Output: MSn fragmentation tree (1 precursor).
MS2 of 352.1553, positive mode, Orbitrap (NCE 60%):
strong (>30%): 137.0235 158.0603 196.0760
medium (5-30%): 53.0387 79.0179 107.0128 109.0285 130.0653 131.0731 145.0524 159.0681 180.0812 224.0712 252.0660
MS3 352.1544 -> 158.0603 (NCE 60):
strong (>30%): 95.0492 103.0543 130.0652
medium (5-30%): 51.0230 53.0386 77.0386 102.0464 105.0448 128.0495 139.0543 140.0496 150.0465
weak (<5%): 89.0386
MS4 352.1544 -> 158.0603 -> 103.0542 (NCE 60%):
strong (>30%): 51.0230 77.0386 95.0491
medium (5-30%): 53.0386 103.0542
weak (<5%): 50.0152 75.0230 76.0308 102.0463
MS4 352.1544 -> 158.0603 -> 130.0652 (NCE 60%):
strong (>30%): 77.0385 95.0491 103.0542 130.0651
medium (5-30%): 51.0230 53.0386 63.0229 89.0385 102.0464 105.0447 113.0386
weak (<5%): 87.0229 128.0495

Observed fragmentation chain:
C21H22NO4+ -(C11H14O3)-> C10H8NO+ -(C2HNO)-> C8H7+
C21H22NO4+ -(C11H14O3)-> C10H8NO+ -(CO)-> C9H8N+
{"adduct": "[M+H]+", "formula": "C21H21NO4", "smiles": "CCCCCN1C(=O)C2(COc3cc4c(cc32)OCO4)c2ccccc21"}
